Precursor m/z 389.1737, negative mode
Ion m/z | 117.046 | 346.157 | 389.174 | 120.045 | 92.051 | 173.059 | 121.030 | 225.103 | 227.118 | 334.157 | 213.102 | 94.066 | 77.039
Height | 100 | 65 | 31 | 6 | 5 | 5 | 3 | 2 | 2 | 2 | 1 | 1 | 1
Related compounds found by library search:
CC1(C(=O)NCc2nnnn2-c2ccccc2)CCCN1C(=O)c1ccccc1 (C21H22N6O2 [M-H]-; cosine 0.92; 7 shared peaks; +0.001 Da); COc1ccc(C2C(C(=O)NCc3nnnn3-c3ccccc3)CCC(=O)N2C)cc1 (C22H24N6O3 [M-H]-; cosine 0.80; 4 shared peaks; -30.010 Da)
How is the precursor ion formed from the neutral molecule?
[M-H]-
Formulas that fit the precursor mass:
C15H28Cl2N8 (-1.1 ppm), C16H33F2O4PS (+1.2 ppm), C21H22N6O2 (+1.4 ppm), C15H32F2N2O3S2 (-3.2 ppm), C12H30N4O8S (+6.5 ppm); 102 CHNOPSFCl formulas within 10 ppm
Suggest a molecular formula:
C21H22N6O2
Note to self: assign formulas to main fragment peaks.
120.045 C7H6NO-; 92.051 C6H6N-
functional_groups:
amide; benzene ring; piperidine
Annotated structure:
N(Cc1nnnn1-c1ccccc1)C(=O)C1CCCCN1C(=O)c1ccccc1
Instrument:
Bruker timsTOF Pro 2
Which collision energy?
stepped 20/40/60 eV
Collision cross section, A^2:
191.1
